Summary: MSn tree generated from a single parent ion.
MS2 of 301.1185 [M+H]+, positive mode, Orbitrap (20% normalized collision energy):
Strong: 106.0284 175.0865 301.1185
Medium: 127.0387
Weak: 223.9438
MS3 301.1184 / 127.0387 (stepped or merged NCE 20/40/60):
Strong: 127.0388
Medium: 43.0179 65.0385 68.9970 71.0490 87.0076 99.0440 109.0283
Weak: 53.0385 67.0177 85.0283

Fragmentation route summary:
C16H17N2O4+, minus C10H10N2O gives C6H7O3+
Q: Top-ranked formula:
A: C16H16N2O4
Q: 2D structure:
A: Cc1cc(OC2CCN(C(=O)c3cccnc3)C2)cc(=O)o1
